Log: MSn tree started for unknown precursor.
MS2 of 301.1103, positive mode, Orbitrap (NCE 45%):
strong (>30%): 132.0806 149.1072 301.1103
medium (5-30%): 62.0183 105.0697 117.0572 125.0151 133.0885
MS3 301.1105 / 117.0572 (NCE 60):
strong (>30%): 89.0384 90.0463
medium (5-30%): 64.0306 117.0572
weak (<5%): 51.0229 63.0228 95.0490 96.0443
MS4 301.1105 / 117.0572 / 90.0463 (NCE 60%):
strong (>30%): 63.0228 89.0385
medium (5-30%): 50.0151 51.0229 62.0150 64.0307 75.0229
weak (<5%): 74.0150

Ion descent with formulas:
C17H18ClN2O+, minus C9H11ClNO gives C8H7N+, minus CHN gives C7H6+
1. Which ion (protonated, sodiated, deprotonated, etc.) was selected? [M+H]+
2. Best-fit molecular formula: C17H17ClN2O
3. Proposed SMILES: O=C(Cc1ccc(Cl)cc1)NCc1cncc(C2CC2)c1
4. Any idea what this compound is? 2-(4-chlorophenyl)-N-[(5-cyclopropylpyridin-3-yl)methyl]acetamide
